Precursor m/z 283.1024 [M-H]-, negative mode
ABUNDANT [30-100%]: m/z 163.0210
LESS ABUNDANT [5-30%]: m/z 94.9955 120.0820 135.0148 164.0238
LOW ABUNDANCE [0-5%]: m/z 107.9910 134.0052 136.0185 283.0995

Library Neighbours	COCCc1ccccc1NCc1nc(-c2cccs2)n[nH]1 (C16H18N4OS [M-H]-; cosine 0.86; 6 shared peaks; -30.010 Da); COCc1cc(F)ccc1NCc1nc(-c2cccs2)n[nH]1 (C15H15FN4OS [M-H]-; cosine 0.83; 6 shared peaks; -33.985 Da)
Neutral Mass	284.1096
Candidate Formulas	C15H16N4S (+0.4 ppm), C16H22Cl2 (-0.6 ppm), C10H19F2N2O3P (-1.6 ppm), C12H22F2OS2 (+5.9 ppm), C11H18F2O6 (+8.9 ppm); 30 CHNOPSFCl formulas within 10 ppm
Formula	C15H16N4S
Fragments	163.0210 C7H5N3S-; 120.0820 C8H10N-
Smiles	Cc1ccc(C)c(NCc2nc(-c3cccs3)n[nH]2)c1
Instrument	Bruker timsTOF Pro 2
Collision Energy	40 eV
Ccs	174.6
